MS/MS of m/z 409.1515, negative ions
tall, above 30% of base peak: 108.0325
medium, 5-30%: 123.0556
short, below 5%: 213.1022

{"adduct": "[M+HCOO]-", "formula": "C20H20N4O3", "fragments": "123.0556 C6H7N2O-, 108.0325 C5H4N2O-", "smiles": "COc1ccc(NC(=O)NCc2cccnc2OCc2ccccc2)cn1", "instrument": "Bruker timsTOF Pro 2", "collision_energy": "40 eV", "ccs": "282.1"}
